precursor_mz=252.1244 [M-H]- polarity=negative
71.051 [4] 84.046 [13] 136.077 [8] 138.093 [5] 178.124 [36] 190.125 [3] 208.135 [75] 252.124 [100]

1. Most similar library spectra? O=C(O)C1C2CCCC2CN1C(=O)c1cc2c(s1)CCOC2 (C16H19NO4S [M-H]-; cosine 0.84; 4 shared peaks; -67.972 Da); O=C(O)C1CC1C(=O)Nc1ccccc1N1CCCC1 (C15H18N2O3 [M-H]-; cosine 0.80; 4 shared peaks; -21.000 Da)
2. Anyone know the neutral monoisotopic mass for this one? 253.1314
3. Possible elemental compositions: C13H19NO4 (+1.1 ppm), C11H21F2NOS (+1.9 ppm), C14H20FNS (+6.4 ppm), C11H24FNS2 (-6.9 ppm), C11H16FN5O (-8.7 ppm); 9 CHNOPSFCl formulas within 10 ppm
4. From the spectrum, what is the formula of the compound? C13H19NO4
5. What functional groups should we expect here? carboxylic acid, amide
6. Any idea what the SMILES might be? C1(C(=O)O)(C(=O)NC2C3CCOC3C2(C)C)CC1
7. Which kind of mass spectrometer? Bruker timsTOF Pro 2
8. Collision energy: 20 eV
9. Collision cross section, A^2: 161.6
